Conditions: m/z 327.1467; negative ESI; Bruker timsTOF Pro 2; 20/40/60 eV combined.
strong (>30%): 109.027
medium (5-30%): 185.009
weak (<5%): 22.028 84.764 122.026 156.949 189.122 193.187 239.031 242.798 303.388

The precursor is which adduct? [M-H]-. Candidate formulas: C17H20N4O3 (+1.3 ppm), C15H22F2N4S (+2.0 ppm), C17H25FO3S (+9.5 ppm); 44 CHNOPSFCl formulas within 10 ppm. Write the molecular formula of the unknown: C17H20N4O3. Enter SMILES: COc1ccc(C(NC(=O)Nc2cncnc2OC)C2CC2)cc1.
